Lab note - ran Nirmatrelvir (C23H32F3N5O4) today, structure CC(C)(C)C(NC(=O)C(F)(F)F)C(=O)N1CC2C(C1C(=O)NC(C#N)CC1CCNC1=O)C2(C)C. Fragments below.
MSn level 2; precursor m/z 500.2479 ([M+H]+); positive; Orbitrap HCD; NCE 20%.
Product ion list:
68.050=3 (C4H6N+),110.097=100 (C7H12N+),182.079=3 (C7H11F3NO+),262.156=3,274.156=2,291.183=8,319.165=38,500.252=2
